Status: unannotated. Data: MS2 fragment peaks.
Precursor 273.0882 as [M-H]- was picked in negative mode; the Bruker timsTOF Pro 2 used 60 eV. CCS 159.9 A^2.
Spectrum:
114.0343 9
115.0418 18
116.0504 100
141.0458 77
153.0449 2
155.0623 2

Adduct [M-H]- -> M = 273.0882 + 1.0073 = 274.0955 Da
33 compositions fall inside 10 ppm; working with C14H14N2O4 (+0.4 ppm; RDBE 9).
Fragment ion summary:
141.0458 C9H5N2-, loss of C5H8O4
116.0504 C8H6N-, loss of C6H7NO4
115.0418 C5H7O3-, loss of C9H6N2O
114.0343 C8H4N-, loss of C6H9NO4
Fragment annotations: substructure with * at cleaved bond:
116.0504 *c1cccc2cc[nH]c12
115.0418 *CCOC(C*)C(=O)O
114.0343 *c1cccc2cc[nH]c12
The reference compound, O=C(O)C1CN(C(=O)c2cccc3cc[nH]c23)CCO1, has the formula C14H14N2O4.
Stereochemical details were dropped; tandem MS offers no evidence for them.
